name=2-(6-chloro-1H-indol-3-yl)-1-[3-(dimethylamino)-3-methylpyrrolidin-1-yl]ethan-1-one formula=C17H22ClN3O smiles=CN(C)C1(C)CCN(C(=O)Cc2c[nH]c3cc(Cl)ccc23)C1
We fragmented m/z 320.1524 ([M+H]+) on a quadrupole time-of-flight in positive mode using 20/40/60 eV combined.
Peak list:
82.0657 = 2% "C5H8N+", 84.0814 = 53% "C5H10N+", 101.0387 = 2% "C8H5+", 128.0501 = 9% "C9H6N+", 129.0572 = 6% "C9H7N+", 164.0272 = 79% "C9H7ClN+", 275.0957 = 41% "C15H16ClN2O+", 320.1535 = 100% "C17H23ClN3O+"
